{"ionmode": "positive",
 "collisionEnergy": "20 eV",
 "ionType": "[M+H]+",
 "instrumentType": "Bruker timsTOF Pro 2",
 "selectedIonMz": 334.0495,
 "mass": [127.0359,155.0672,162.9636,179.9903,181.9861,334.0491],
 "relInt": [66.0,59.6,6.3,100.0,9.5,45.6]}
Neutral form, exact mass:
333.0417
Loss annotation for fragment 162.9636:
C9H11F2N
MolecularFormula:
C12H13F2N3O2S2
Assigned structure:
CCC(Nc1ncc(S(N)(=O)=O)s1)c1cc(F)ccc1F
